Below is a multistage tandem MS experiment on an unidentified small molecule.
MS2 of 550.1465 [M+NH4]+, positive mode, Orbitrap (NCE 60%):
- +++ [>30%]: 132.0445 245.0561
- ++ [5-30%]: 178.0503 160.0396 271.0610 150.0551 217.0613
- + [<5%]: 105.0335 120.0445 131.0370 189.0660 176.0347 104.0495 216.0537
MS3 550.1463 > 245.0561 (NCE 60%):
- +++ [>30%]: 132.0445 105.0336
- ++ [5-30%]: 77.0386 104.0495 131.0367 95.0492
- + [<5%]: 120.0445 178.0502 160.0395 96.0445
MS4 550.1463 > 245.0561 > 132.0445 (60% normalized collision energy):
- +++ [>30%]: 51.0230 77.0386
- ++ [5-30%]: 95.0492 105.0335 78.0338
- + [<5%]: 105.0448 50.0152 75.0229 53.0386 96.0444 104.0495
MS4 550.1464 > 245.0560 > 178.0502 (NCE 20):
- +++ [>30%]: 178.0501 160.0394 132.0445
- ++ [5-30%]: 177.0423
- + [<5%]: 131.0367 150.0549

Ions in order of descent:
C27H24N3O10+ -(C15H15NO6)-> C12H9N2O4+ -(C4H3NO3)-> C8H6NO+
C27H24N3O10+ -(C15H15NO6)-> C12H9N2O4+ -(C3HNO)-> C9H8NO3+
Question: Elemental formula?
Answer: C27H20N2O10
Question: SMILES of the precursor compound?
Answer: COc1ccc(C(=O)OC2C=COC=C3C=C4C(=O)N(C)C(=O)C(=O)N4C32)cc1Oc1cc(C=O)ccc1O
Question: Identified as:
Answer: Dethiosecoemestrin
